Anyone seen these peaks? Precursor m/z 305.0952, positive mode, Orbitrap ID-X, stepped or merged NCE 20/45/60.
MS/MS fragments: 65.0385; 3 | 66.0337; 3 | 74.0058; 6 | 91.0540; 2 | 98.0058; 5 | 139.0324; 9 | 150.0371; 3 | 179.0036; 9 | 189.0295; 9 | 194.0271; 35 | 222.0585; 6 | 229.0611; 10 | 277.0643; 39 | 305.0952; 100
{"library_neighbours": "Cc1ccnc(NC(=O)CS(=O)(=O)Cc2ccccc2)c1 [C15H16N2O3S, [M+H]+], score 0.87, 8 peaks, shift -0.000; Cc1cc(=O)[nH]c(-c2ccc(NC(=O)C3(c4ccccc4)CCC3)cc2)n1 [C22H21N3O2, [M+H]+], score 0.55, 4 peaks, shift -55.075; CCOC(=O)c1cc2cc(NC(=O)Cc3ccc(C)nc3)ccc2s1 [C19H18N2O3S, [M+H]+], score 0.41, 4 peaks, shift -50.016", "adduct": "[M+H]+", "formula": "C15H16N2O3S", "precursor_ion": "C15H17N2O3S+", "fragments": "277.0643 C13H13N2O3S+; 229.0611 C12H9N2O3+; 139.0324 C6H7N2S+", "rdbe": "9", "smiles": "CCOC(=O)c1ccc(Oc2cc(C)nc(SC)n2)cc1"}
